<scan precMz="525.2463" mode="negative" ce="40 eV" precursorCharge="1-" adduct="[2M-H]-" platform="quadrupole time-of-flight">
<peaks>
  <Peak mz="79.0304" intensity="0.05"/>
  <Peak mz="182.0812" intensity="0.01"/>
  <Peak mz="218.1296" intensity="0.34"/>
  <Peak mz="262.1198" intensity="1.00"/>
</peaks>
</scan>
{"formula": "C13H17N3O3", "smiles": "O=C(O)CCC1CCCCN1C(=O)c1ccnnc1", "name": "3-[1-(pyridazine-4-carbonyl)piperidin-2-yl]propanoic acid"}
